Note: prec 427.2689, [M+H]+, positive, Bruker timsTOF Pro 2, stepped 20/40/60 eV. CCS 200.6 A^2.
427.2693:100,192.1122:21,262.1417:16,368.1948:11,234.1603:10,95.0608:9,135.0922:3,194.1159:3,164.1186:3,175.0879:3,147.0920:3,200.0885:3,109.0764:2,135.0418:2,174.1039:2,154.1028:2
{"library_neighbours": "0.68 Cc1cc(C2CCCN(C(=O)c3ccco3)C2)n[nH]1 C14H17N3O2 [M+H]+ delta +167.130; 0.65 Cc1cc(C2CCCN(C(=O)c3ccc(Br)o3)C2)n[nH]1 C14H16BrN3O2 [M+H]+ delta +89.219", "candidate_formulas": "C22H33F3N4O (+2.3 ppm), C22H41F3S2 (+3.4 ppm), C19H34N6O5 (+6.0 ppm), C21H41ClF2N2S (-7.2 ppm), C21H41Cl2FN2O (+8.5 ppm); 65 CHNOPSFCl formulas within 10 ppm", "formula": "C22H33F3N4O", "precursor_ion": "C22H34F3N4O+", "fragments": "368.1948 C19H25F3N3O+, 262.1417 C13H19F3NO+, 234.1603 C13H20N3O+, 192.1122 C10H14N3O+, 95.0608 C5H7N2+", "smiles": "C1(C(F)(F)F)CCN(C(=O)C2CCN(C(C)C)CC2c2cnn(C)c2)CC12CCC2"}
